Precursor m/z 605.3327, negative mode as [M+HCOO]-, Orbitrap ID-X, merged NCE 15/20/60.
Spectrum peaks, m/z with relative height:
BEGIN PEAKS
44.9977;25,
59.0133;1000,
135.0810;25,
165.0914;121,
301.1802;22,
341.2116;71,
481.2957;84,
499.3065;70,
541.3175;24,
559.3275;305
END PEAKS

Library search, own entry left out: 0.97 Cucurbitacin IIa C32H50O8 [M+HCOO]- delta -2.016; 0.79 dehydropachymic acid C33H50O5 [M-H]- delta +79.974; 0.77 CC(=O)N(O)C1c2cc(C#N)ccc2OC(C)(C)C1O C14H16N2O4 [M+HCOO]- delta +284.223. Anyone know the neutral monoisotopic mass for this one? 560.3349. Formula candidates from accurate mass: C32H48O8 (-0.8 ppm), C35H51Cl2F (-1.2 ppm), C23H51Cl2FN8S (+4.7 ppm); 105 CHNOPSFCl formulas within 5 ppm. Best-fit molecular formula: C32H48O8. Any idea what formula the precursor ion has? C33H49O10-. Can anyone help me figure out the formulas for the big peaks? 559.3275 C32H47O8-, 481.2957 C30H41O5-, 341.2116 C22H29O3-, 165.0914 C10H13O2-, 59.0133 C2H3O2-. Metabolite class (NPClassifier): Terpenoids; Triterpenoids; Cucurbitane triterpenoids. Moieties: ester, ketone, alcohol, steroid-type tetracycle. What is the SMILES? CC(=O)OC(C)(C)CCC(=O)C(C)(O)C1C(O)CC2(C)C3CC=C4C(CC(O)C(=O)C4(C)C)C3(C)C(=O)CC12C. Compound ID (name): Dihydrocucurbitacin b. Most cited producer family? Cucurbitaceae.
